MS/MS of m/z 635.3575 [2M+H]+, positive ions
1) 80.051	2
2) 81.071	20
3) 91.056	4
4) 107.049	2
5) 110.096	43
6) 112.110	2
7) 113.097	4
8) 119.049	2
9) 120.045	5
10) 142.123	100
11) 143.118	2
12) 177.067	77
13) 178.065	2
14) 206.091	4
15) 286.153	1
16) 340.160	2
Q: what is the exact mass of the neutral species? 317.1739
Which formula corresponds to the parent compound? C17H23N3O3
Report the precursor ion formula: C34H47N6O6+
Give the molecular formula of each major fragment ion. 177.067 C9H9N2O2+, 142.123 C8H16NO+, 110.096 C7H12N+, 91.056 C7H7+, 81.071 C6H9+
Please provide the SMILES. COc1ccccc1-c1nnc(CNC2CCCCC2OC)o1
Instrument: Bruker timsTOF Pro 2
Which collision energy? 60 eV
Collision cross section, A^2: 245.7
